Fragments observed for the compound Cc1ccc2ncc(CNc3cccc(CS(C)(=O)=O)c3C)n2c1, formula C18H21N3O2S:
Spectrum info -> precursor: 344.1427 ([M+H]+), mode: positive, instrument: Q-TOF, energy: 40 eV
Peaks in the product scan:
146.0845 999
158.0969 957
145.0768 842
157.0892 716
109.0765 359
160.0875 319
264.1496 296
265.1564 263
Ion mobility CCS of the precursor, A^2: 170.7
